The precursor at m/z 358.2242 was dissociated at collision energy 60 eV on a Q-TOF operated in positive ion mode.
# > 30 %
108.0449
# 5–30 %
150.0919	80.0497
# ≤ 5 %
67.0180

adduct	[M+H]+
neutral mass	357.2165
precursor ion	C19H28N5O2+
fragments	150.0919 C9H12NO+; 108.0449 C6H6NO+; 80.0497 C5H6N+
formula	C19H27N5O2
rdbe	9
groups	amide, lactam, pyrazole
smiles	Cc1c(C(=O)NC2CCC(=O)N(C)C2c2ccnn2C)ccn1C(C)C
